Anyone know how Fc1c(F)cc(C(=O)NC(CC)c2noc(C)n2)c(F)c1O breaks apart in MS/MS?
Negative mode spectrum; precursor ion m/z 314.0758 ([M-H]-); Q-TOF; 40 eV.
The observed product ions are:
strong (>30%): 147.006 [C6H2F3O-]
medium (5-30%): 83.025 [C3H3N2O-] 127.000 [C6HF2O-] 145.998 [C6HF3O-] 230.044 [C10H7F3NO2-]
weak (<5%): 99.005 [C5HF2-] 195.014 [C9H3F2NO2-]
Ion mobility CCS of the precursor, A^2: 173.3
